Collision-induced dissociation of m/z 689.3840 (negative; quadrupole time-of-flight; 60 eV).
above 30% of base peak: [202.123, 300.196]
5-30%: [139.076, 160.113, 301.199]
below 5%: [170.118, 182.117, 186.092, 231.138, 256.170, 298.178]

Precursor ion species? [2M-H]-. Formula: C20H27NO4. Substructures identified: carboxylic acid, amide, benzene ring, piperidine. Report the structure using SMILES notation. CC1CCC(CCC(=O)N2CCC(C(=O)O)(c3ccccc3)CC2)O1.
